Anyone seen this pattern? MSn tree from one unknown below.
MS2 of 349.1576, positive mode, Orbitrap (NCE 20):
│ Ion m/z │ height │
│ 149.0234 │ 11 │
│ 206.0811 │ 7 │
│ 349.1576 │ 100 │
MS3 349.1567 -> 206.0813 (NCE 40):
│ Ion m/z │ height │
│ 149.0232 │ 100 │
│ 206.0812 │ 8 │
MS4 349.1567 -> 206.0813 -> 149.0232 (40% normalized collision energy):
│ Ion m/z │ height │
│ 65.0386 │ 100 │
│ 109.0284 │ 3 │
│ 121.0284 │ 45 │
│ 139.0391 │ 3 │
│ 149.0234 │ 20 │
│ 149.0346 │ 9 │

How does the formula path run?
C18H25N2O3S+ -(C7H13NS)-> C11H12NO3+ -(C3H7N)-> C8H5O3+
ADDUCT: [M+H]+
FORMULA: C18H24N2O3S
SMILES: O=C(c1ccc2c(c1)OCO2)N1CCCN(C2CCSCC2)CC1
